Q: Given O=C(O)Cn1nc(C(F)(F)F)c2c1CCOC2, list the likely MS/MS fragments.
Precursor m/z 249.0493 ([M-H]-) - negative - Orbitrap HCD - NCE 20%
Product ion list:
BEGIN PEAKS
1) 249.0487 ... 15
2) 219.0381 ... 7
3) 205.0589 ... 36
4) 193.0590 ... 4
5) 175.0484 ... 100
6) 173.0329 ... 19
7) 163.0486 ... 4
8) 161.0329 ... 8
9) 155.0424 ... 19
10) 68.9958 ... 4
END PEAKS
